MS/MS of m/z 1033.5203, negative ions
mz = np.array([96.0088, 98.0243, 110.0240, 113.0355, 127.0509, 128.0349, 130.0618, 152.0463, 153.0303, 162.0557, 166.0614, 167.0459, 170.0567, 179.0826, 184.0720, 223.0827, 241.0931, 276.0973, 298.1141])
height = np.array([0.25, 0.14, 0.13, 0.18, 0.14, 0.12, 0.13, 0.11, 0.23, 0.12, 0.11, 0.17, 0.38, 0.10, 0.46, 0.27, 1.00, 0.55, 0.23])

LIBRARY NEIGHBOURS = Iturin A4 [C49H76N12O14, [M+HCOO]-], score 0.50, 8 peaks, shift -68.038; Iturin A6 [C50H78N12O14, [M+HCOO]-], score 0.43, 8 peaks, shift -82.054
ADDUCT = [M-H]-
FORMULA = C47H74N10O16
PRECURSOR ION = C47H73N10O16-
NP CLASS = Amino acids and Peptides / Oligopeptides
GROUPS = carboxylic acid, amide, lactam, phenol, alcohol, benzene ring, long alkyl chain
SMILES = CC(C)CCCCCCCCCC1CC(=O)NC(CC(N)=O)C(=O)NC(Cc2ccc(O)cc2)C(=O)NC(CC(N)=O)C(=O)NC(CO)C(=O)NC(CCC(=O)O)C(=O)NC(CO)C(=O)NC(C(C)O)C(=O)N1
NAME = Bacillomycin Lc 2
MAIN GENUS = Bacillus
INSTRUMENT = Orbitrap ID-X
COLLISION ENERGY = NCE 45
